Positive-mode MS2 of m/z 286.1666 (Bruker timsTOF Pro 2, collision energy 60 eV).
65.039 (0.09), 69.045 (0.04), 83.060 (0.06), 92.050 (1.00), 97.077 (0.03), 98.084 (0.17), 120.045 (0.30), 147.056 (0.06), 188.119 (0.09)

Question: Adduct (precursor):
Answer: [M+H]+
Question: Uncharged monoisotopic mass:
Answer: 285.1590
Question: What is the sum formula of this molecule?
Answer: C15H19N5O
Question: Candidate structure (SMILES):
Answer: Cc1ccc(C(=O)N2CCN(C)C(c3ncc[nH]3)C2)cn1
